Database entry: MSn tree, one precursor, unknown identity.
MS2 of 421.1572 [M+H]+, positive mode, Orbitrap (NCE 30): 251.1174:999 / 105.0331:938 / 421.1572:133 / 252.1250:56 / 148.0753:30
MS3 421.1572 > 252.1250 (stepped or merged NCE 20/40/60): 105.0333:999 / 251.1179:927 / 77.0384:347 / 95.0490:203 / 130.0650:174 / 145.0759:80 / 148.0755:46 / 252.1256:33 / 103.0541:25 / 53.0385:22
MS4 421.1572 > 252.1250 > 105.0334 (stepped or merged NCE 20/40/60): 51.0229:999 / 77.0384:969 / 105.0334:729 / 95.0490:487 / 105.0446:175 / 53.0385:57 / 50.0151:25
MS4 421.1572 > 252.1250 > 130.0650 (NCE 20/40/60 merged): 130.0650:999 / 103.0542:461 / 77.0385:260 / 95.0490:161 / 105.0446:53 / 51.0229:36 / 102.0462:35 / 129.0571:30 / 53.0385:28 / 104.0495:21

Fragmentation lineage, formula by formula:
C24H25N2O3S+ -(C8H9O2S)-> C16H16N2O+ -(C9H11N2)-> C7H5O+
C24H25N2O3S+ -(C8H9O2S)-> C16H16N2O+ -(C7H8NO)-> C9H8N+
1. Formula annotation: C24H24N2O3S
2. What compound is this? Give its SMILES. Cc1ccc(C)c(S(=O)(=O)Nc2ccc3c(c2)CCCN3C(=O)c2ccccc2)c1
